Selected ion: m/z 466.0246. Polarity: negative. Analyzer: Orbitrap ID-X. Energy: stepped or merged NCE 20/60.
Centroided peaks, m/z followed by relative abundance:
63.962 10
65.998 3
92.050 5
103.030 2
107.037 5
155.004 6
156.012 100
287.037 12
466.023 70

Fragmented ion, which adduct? [M-H]-. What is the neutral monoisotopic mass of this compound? 467.0318. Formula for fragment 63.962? O2S-. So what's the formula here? C20H13ClF3N3O3S. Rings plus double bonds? 14. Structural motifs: aniline nitrogen, nitrile, sulfonamide, benzene ring, trifluoromethyl, aryl chloride. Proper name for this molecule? Lp-PLA2-IN-3. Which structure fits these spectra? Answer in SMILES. c1(Cl)ccc(Oc2ccc(NS(=O)(=O)c3ccc(N)cc3)cc2C#N)cc1C(F)(F)F.
